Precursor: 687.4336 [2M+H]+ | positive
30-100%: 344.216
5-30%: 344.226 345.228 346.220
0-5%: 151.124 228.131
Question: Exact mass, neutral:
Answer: 343.2121
Question: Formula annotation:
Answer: C17H25N7O
Question: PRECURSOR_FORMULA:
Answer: C34H51N14O2+
Question: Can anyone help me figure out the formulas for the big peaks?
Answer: 344.216 C17H26N7O+; 151.124 C9H15N2+
Question: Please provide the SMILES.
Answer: CCc1nn(C)c(CC)c1CNC(=O)Nc1nn(C(C)C)cc1C#N
Question: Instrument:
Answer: Bruker timsTOF Pro 2
Question: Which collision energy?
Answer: 20 eV
Question: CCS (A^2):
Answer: 269.9
